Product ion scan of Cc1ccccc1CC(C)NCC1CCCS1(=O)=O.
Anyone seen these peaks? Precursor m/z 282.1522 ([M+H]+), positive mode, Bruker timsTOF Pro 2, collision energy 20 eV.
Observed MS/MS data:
strong (>30%): 105.0706 [C8H9+] 133.1022 [C10H13+] 150.0593 [C5H12NO2S+] 282.1526 [C15H24NO2S+]
CCS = 163.2
